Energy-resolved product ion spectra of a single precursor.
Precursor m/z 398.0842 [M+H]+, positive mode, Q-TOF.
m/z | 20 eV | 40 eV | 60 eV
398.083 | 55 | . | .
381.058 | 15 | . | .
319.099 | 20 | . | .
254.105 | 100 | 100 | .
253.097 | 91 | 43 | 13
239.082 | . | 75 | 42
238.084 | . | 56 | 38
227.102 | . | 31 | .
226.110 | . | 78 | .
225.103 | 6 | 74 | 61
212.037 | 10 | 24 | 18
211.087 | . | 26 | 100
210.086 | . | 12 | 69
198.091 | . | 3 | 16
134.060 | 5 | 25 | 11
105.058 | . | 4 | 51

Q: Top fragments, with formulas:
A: 381.058 C16H17N2O5S2+, 319.099 C15H17N3O3S+, 212.037 C9H10NO3S+, 134.060 C8H8NO+, 105.058 C7H7N+
Q: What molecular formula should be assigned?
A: C16H19N3O5S2
Q: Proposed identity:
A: 3-methanesulfonamido-4-methyl-N-(4-methyl-3-sulfamoylphenyl)benzamide
Q: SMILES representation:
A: Cc1ccc(C(=O)Nc2ccc(C)c(S(N)(=O)=O)c2)cc1NS(C)(=O)=O
